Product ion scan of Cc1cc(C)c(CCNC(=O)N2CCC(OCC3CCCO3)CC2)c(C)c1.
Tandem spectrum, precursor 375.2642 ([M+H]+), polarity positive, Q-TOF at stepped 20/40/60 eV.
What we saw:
375.2653 100
84.0822 49
273.1971 29
147.1179 28
186.1499 18
110.0612 16
212.1288 9
85.0661 6
119.0865 4
145.1020 3
128.0713 3
112.0765 2
168.1386 2
Collision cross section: 189.1
